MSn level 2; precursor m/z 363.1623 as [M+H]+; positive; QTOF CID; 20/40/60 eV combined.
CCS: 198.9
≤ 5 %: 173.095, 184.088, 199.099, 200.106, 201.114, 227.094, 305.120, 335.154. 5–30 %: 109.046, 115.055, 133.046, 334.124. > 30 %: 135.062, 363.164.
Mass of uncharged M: 362.1543. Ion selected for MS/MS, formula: C21H20FN4O+. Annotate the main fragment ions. 334.124 C19H15FN4O+; 135.062 C9H8F+; 133.046 C9H6F+; 109.046 C7H6F+. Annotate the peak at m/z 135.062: C9H8F+. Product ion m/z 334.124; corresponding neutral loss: C2H5. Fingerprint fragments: 109.046 = fluorobenzyl. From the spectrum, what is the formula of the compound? C21H19FN4O. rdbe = 14. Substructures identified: amide, benzene ring, aryl fluoride. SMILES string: O=C(Nc1cccc(-c2nc(C3CC3)n[nH]2)c1)C1(c2cccc(F)c2)CC1. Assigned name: N-[3-(3-cyclopropyl-1H-1,2,4-triazol-5-yl)phenyl]-1-(3-fluorophenyl)cyclopropane-1-carboxamide.
